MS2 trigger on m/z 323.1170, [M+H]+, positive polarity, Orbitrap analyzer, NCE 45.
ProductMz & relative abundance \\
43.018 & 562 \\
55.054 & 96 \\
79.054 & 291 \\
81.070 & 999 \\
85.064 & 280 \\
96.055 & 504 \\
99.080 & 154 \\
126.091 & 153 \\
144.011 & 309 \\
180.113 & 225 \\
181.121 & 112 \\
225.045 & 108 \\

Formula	C14H18N4O3S
Smiles	O=S(=O)(Nc1cnn(CC2CCCCO2)c1)c1cccnc1
